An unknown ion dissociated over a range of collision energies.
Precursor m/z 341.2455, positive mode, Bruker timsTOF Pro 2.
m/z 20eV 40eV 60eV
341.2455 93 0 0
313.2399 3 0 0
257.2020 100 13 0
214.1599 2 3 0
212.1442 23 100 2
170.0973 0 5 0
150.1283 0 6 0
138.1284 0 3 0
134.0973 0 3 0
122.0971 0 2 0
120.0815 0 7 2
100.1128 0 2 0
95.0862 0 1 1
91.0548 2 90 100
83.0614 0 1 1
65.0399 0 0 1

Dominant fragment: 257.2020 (C17H25N2+) at low energy, 91.0548 (C7H7+) at high energy.
What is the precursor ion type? [M+H]+
MS2 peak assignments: 257.2020 C17H25N2+; 212.1442 C15H18N+; 91.0548 C7H7+
Chemical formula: C19H28N6
In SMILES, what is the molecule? CC(NC1CCCC2CN(Cc3ccccc3)CC21)c1nnnn1C
